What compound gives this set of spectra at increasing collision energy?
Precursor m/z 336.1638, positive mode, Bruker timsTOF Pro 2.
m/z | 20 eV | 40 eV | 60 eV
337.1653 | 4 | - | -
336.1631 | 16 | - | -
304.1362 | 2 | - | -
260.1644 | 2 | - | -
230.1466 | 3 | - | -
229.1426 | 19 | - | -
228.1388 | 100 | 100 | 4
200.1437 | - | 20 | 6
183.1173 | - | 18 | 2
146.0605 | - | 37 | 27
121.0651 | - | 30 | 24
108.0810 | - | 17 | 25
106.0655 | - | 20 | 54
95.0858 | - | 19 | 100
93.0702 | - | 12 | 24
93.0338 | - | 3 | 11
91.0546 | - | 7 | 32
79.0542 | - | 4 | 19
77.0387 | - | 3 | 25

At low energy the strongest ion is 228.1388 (C15H18NO+), but at high energy 95.0858 (C7H11+) outgrows it.
Which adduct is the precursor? [M+H]+. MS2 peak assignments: 228.1388 C15H18NO+, 200.1437 C14H18N+, 146.0605 C9H8NO+, 121.0651 C8H9O+, 108.0810 C7H10N+, 106.0655 C7H8N+, 95.0858 C7H11+, 93.0702 C7H9+. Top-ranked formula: C18H25NO3S. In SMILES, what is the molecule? COCCS(=O)Cc1cccc(NC(=O)C2CC3CCC2C3)c1.
